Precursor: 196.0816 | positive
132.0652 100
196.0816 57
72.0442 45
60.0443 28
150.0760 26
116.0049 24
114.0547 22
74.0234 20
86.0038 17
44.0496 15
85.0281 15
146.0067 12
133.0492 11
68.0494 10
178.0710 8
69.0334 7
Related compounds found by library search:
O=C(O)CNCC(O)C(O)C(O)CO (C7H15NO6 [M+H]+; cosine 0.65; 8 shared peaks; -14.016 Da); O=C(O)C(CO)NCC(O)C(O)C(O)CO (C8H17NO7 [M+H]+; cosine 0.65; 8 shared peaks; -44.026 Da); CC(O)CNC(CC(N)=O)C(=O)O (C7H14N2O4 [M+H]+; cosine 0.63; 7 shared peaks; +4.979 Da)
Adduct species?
[M+H]+
State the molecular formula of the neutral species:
C6H13NO6
Pathway/superclass/class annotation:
Amino acids and Peptides > Small peptides
Canonical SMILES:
NC(C(=O)O)C(O)C(O)C(O)CO
Annotated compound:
D-Glucosaminic acid
What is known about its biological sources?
Phaseolus vulgaris
Which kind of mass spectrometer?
Orbitrap ID-X
Energy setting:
NCE 20/30/60 merged
